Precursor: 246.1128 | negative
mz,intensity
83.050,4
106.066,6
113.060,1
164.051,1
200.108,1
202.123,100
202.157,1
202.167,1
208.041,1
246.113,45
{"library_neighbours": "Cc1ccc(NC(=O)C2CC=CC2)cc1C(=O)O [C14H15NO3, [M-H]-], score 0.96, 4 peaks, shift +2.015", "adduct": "[M-H]-", "neutral_mass": "247.1208", "formula": "C14H17NO3", "precursor_ion": "C14H16NO3-", "fragments": "202.123 C13H16NO-, 106.066 C7H8N-, 83.050 C5H7O-", "rdbe": "7", "groups": "carboxylic acid; amide; benzene ring", "smiles": "Cc1cc(NC(=O)C2CCCC2)ccc1C(=O)O", "instrument": "Orbitrap ID-X", "collision_energy": "NCE 20%"}
